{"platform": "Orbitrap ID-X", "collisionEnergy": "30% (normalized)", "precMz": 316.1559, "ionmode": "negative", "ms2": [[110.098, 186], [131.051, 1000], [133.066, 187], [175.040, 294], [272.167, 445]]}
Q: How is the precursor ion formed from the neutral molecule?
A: [M-H]-
Q: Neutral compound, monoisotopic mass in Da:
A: 317.1627
Q: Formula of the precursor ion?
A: C18H22NO4-
Q: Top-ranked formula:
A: C18H23NO4
Q: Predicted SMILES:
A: O=C(O)C(CC(=O)N1CCC2(CCOCC2)C1)c1ccccc1
